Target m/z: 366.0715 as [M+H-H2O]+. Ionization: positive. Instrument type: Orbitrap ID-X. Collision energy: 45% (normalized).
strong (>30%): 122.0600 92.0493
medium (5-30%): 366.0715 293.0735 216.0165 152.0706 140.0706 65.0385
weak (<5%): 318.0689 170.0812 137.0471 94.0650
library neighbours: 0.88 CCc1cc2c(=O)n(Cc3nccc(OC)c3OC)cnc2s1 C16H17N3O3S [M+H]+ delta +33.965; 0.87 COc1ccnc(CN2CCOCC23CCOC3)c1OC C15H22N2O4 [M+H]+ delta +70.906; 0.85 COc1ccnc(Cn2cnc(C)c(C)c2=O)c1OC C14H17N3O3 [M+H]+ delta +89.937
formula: C16H15F2N3O4S
precursor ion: C16H14F2N3O3S+
fragments: 216.0165 C8H6F2N2OS+; 152.0706 C8H10NO2+; 140.0706 C7H10NO2+; 122.0600 C7H8NO+; 92.0493 C6H6N+
name: pantoprazole
smiles: COc1ccnc(C[S+]([O-])c2nc3ccc(OC(F)F)cc3[nH]2)c1OC
